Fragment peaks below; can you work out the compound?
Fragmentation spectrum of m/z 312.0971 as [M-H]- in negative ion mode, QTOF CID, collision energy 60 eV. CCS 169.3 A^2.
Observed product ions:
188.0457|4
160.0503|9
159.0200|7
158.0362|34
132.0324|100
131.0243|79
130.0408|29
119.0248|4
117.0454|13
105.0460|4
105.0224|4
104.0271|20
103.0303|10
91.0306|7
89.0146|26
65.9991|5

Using [M-H]-, the arithmetic 312.0971 + 1.0073 gives 313.1044 Da for M.
Accurate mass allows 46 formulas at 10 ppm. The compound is C14H14F3N3O2 (+1.8 ppm, 8 rings plus double bonds).
Given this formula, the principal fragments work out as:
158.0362 C8H4N3O-, loss of C6H9F3O
132.0324 C7H4N2O-, loss of C7H9F3NO
131.0243 C7H3N2O-, loss of C7H10F3NO
130.0408 C7H4N3-, loss of C7H9F3O2
117.0454 C7H5N2-, loss of C7H8F3NO2
Each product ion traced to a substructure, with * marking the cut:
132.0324 *c1c[nH]nc1-c1ccoc1
131.0243 *c1c[nH]nc1-c1ccoc1
Correct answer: CC1(CC(F)(F)F)CN(C(=O)c2c[nH]nc2-c2ccoc2)C1 with formula C14H14F3N3O2
